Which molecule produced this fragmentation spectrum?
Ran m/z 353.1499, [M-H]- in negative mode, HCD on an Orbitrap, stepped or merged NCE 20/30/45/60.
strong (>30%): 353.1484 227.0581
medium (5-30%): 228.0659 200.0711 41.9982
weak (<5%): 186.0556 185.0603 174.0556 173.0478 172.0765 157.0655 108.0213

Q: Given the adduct [M-H]-, what is the neutral mass? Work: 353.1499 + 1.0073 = 354.1572 Da.
A 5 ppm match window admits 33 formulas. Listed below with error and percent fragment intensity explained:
C14H23N6O3P +0.7 ppm, 100%
C13H19FN8O3 +2.2 ppm, 100%
C20H22N2O4 -2.2 ppm, 100%
Coverage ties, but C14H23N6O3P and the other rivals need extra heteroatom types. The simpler C20H22N2O4 is right (-2.2 ppm; RDBE 11).
Top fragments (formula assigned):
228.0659 C13H10NO3-, loss of C7H11NO
227.0581 C13H9NO3-, loss of C7H12NO
200.0711 C12H10NO2-, loss of C8H11NO2
173.0478 C10H7NO2-, loss of C10H14NO2
41.9982 CNO-, loss of C19H21NO3; cyanate
Structural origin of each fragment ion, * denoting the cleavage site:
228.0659 *Oc1ccc(O)c(-c2cccc(C(N)=O)c2)c1
227.0581 *Oc1ccc(O)c(-c2cccc(C(N)=O)c2)c1
Formula C20H22N2O4 - structure NC(=O)c1cccc(-c2cc(OC(=O)NC3CCCCC3)ccc2O)c1.
Any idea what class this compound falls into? Benzenoids > Benzene and substituted derivatives > Biphenyls and derivatives
